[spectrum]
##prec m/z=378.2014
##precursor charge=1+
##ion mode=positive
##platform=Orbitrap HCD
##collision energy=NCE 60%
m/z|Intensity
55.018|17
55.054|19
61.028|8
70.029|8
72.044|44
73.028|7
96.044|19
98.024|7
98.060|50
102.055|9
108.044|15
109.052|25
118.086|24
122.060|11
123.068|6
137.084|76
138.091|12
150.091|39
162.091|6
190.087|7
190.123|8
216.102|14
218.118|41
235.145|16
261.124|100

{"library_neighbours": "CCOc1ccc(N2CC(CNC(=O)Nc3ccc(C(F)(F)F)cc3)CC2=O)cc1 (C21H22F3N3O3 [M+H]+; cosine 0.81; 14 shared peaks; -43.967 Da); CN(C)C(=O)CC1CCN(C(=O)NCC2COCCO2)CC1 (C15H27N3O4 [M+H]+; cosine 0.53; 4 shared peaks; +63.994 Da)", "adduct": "[M+H]+", "neutral_mass": "377.1951", "formula": "C19H27N3O5", "precursor_ion": "C19H28N3O5+", "fragments": "261.124 C14H17N2O3+, 218.118 C13H16NO2+, 150.091 C9H12NO+, 137.084 C8H11NO+, 118.086 C5H12NO2+, 109.052 C6H7NO+, 98.060 C5H8NO+, 72.044 C3H6NO+", "groups": "ester; lactam; urea; benzene ring", "smiles": "C(C)Oc1ccc(N2CC(CNC(=O)NCCC(=O)OCC)CC2=O)cc1"}
